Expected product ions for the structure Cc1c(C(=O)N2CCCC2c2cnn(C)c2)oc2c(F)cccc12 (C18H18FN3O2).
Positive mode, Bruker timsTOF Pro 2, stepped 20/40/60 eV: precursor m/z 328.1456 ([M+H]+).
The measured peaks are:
95.0606 2
101.0388 10
121.0453 10
133.0453 2
135.0924 8
149.0405 4
177.0357 100
246.0936 13
328.1466 66
